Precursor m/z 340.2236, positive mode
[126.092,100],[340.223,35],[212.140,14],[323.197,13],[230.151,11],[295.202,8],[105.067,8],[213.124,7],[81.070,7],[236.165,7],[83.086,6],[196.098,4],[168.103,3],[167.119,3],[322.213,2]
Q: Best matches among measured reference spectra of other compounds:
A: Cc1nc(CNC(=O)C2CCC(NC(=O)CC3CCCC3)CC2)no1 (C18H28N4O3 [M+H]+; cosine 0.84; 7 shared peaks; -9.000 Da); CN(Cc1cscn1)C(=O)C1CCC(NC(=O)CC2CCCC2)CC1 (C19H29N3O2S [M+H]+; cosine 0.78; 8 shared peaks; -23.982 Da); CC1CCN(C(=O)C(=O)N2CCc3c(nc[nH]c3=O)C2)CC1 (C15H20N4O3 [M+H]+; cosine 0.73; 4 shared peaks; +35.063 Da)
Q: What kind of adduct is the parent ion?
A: [M+H]+
Q: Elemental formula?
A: C17H29N3O4
Q: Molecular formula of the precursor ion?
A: C17H30N3O4+
Q: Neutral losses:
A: H3N (ammonia) to 323.197, CH3NO (formamide (or NH3 + CO)) to 295.202
Q: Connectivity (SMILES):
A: NC(=O)C(O)CNC(=O)C1CCC(NC(=O)CC2CCCC2)CC1
Q: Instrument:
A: Bruker timsTOF Pro 2
Q: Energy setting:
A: 20/40/60 eV combined
Q: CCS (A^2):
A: 185.1
